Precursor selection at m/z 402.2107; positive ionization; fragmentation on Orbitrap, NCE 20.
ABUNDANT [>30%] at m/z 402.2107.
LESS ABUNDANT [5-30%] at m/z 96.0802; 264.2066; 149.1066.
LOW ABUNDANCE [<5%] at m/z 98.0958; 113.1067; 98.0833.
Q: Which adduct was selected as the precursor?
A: [M+H]+
Q: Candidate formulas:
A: C23H29ClFN3 (0.0 ppm), C18H26F3N5O2 (-1.1 ppm), C21H33F2NS2 (+2.9 ppm); 35 CHNOPSFCl formulas within 5 ppm
Q: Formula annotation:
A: C18H26F3N5O2
Q: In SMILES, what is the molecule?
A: CN1CCN(CC#CCOC2CCN(Cc3nnc(C(F)(F)F)o3)CC2)CC1
